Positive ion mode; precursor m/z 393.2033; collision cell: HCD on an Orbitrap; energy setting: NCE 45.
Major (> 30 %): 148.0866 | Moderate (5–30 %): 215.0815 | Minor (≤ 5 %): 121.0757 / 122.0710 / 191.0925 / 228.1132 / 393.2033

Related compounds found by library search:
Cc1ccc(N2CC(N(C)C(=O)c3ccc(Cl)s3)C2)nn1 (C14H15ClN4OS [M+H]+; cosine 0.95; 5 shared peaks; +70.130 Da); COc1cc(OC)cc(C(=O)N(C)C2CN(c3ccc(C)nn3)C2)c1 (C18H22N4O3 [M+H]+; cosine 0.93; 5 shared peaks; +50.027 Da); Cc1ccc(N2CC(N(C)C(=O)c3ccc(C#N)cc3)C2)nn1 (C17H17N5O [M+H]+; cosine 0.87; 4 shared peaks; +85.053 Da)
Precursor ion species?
[M+H]+
Neutral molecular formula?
C21H24N6O2
Fragment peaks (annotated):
215.0815 C12H11N2O2+, 148.0866 C8H10N3+, 122.0710 C6H8N3+
SMILES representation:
COc1cccc(-c2cc(C(=O)N(C)C3CN(c4ccc(C)nn4)C3)n(C)n2)c1
